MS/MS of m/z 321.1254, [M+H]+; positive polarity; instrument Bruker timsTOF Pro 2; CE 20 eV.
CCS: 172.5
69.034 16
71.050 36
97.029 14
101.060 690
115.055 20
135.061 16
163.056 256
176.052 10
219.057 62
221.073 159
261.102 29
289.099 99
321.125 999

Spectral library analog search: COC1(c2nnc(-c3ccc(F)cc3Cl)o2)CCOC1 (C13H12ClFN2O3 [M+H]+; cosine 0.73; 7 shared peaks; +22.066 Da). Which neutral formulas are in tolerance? C8H19ClF2N6O3 (+1.9 ppm), C14H22FO5P (-2.4 ppm), C16H17FN2O4 (+2.8 ppm), C9H22F2N4O2S2 (+9.1 ppm); 58 CHNOPSFCl formulas within 10 ppm. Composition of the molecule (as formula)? C16H17FN2O4. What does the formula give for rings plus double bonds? 9. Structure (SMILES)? COC1(c2nnc(C3(Oc4ccccc4F)CC3)o2)CCOC1.
